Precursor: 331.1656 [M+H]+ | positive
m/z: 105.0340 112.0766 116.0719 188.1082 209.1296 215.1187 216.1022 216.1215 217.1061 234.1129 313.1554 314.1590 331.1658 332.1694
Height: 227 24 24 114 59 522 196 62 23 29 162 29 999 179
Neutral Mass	330.1580
Formula	C18H22N2O4
Smiles	C1CC1(CNC(=O)C1CCN(C(=O)c2ccccc2)CC1)C(=O)O
Instrument	Bruker timsTOF Pro 2
Collision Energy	20 eV
Ccs	180.6
